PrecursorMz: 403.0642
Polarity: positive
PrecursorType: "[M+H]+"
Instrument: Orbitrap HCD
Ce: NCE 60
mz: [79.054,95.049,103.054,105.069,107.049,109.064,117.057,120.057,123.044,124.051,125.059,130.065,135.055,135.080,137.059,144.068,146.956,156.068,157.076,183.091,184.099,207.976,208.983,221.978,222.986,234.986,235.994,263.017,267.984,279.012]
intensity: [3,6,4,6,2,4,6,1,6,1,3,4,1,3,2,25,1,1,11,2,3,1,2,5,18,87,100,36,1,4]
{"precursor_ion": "C19H20BrN2O3+", "formula": "C19H19BrN2O3", "rdbe": "11", "smiles": "COc1ccc(OCC(O)Cn2cnc(-c3ccc(Br)cc3)c2)cc1"}
